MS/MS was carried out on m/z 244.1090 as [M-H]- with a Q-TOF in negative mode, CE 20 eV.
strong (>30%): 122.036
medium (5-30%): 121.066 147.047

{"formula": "C13H15N3O2", "smiles": "COc1cccc(CC(=O)Nc2cc(C)n[nH]2)c1"}
